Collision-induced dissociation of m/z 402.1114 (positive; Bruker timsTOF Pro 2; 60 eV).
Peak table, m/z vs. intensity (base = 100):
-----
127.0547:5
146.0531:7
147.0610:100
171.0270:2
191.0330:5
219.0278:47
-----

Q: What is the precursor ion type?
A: [M+H]+
Q: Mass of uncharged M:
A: 401.1032
Q: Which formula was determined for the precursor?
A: C20H21FN3OS2+
Q: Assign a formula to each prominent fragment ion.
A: 219.0278 C12H8FOS+, 191.0330 C11H8FS+
Q: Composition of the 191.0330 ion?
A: C11H8FS+
Q: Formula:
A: C20H20FN3OS2
Q: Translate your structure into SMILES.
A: Cc1csc(N2CCN(C(=O)c3cc(C)c(-c4ccc(F)cc4)s3)CC2)n1
